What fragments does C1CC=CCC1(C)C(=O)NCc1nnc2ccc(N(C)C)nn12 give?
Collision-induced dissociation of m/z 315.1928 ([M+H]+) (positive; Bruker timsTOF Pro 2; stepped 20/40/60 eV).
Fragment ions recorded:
1) 67.0543 (9%) = C5H7+
2) 93.0448 (15%)
3) 95.0857 (51%) = C7H11+
4) 121.0511 (4%) = C5H5N4+
5) 164.0935 (18%) = C7H10N5+
6) 176.0938 (91%) = C8H10N5+
7) 193.1203 (33%) = C8H13N6+
8) 315.1931 (100%) = C16H23N6O+
CCS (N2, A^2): 177.7
